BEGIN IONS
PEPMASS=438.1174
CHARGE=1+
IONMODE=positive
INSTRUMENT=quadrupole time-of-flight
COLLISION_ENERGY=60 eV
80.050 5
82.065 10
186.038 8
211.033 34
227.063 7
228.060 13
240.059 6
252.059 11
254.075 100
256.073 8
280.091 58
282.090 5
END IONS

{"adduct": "[M+H]+", "formula": "C20H19N7OS2", "smiles": "O=C(CN1CCN(c2ncnc3sc(-c4ccccc4)cc23)CC1)Nc1nncs1", "name": "2-(4-{6-phenylthieno[2,3-d]pyrimidin-4-yl}piperazin-1-yl)-N-(1,3,4-thiadiazol-2-yl)acetamide"}
